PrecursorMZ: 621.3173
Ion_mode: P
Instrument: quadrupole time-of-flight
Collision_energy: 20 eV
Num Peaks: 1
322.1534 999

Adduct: [2M+Na]+
Formula: C17H21N3O2
Fragments: 322.1534 C17H21N3NaO2+
